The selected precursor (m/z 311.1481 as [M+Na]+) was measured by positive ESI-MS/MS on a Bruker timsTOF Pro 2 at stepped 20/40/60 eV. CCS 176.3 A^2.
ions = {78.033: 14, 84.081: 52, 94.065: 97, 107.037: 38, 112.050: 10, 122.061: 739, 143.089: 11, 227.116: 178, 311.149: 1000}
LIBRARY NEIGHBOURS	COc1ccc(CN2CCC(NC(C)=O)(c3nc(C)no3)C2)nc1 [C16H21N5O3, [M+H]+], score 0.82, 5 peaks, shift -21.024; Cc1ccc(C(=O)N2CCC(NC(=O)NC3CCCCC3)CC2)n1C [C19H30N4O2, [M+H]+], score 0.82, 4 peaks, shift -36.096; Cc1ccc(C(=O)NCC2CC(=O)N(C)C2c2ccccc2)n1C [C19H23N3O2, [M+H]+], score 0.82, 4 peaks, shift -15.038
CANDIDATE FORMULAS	C7H22ClFN8O (-0.1 ppm), C15H20N4O2 (+0.9 ppm), C12H24ClF3N2 (+3.0 ppm), C10H21ClN8 (+3.8 ppm), C13H19F3N4 (+9.4 ppm); 15 CHNOPSFCl formulas within 10 ppm
FORMULA	C15H20N4O2
PRECURSOR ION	C15H20N4NaO2+
SMILES	CCc1[nH]ccc1C(=O)NC(C)(c1noc(C)n1)C1CC1
